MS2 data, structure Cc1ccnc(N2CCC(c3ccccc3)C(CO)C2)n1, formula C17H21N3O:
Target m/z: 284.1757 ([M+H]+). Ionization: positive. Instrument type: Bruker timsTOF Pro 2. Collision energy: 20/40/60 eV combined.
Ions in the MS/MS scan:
ABUNDANT (over 30%) | 136.0874	284.1772
LESS ABUNDANT (5 to 30%) | 91.0546	93.0451	115.0546	122.0717	129.0700	162.1029	266.1655
LOW ABUNDANCE (up to 5%) | 80.0500	95.0607	109.0765	110.0720	117.0702	128.0623	134.0719	147.0794	148.0868
CCS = 167.4
